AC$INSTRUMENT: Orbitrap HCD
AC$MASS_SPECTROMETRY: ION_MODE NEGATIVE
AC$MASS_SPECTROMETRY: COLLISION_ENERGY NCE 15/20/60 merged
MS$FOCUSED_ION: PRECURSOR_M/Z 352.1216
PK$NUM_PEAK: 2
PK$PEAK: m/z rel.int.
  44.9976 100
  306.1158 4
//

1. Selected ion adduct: [M+HCOO]-
2. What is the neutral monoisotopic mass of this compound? 307.1242
3. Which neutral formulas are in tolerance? C9H15F6N5 (+0.8 ppm), C14H23F2NS2 (-2.0 ppm), C16H21NO3S (-2.7 ppm), C16H18FNO4 (+4.6 ppm); 16 CHNOPSFCl formulas within 5 ppm
4. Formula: C16H21NO3S
5. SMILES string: c1csc(C(CCO)CCNC(=O)c2cc(C)oc2C)c1
